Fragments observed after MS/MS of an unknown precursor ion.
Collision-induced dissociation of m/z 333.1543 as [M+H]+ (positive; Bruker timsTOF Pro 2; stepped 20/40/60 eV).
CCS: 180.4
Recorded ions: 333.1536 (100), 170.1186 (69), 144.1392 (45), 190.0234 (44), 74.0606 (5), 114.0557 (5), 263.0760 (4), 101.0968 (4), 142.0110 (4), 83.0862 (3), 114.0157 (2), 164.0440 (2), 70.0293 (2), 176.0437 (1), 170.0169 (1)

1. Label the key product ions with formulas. 190.0234 C6H3F3N3O+; 170.1186 C9H16NO2+; 144.1392 C8H18NO+
2. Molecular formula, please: C14H19F3N4O2
3. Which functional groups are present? urea; morpholine; trifluoromethyl
4. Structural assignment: CC(C)(C)C1CN(C(=O)Nc2ccc(C(F)(F)F)nn2)CCO1
